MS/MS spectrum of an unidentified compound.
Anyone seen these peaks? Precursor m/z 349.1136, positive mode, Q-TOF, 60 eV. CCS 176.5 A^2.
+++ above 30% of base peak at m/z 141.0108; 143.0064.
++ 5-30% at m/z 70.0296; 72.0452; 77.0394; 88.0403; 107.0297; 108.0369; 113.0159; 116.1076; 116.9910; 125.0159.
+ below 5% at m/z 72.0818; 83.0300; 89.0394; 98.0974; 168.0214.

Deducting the [M+H]+ adduct from the precursor gives 349.1136 - 1.0073 = 348.1063 Da.
Accurate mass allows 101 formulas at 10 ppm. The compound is C15H19ClF2N2O3 (+3.2 ppm, 6 rings plus double bonds).
The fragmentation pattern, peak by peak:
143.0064 C7H5ClF+, loss of C8H15FN2O3
116.1076 C6H14NO+, loss of C9H6ClF2NO2
88.0403 C3H6NO2+, loss of C12H14ClF2NO
72.0452 C3H6NO+, loss of C12H14ClF2NO2
70.0296 C3H4NO+, loss of C12H16ClF2NO2
Structural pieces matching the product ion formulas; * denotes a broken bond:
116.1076 *N1CCOCC1CC
ID: CCC1COCCN1C(=O)NCc1cc(Cl)ccc1OC(F)F  FORMULA: C15H19ClF2N2O3
Other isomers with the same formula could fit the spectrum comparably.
